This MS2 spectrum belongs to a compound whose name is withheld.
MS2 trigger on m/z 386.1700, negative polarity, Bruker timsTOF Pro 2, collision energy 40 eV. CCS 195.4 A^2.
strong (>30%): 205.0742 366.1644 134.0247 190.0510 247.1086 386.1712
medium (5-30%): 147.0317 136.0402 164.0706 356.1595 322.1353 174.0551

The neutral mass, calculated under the [M-H]- assumption, is 386.1700 + 1.0073 = 387.1773 Da.
Formula: C18H24F3N3O3, +0.8 ppm, RDBE 7 (one of 80 candidates at 10 ppm).
Fragment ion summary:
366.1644 C18H22F2N3O3-, loss of hydrogen fluoride (FH)
247.1086 C13H15N2O3-, loss of C5H8F3N
205.0742 C11H11NO3-, loss of C7H12F3N2
190.0510 C10H8NO3-, loss of C8H15F3N2
134.0247 C7H4NO2-, loss of C11H19F3N2O
Proposed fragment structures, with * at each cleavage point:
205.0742 *CC(=O)Nc1ccc2c(c1)OCCCO2
190.0510 *C(=O)Nc1ccc2c(c1)OCCCO2
Result: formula C18H24F3N3O3, SMILES c1cc(NC(=O)CN2CCCN(CC(F)(F)F)CC2)cc2c1OCCCO2
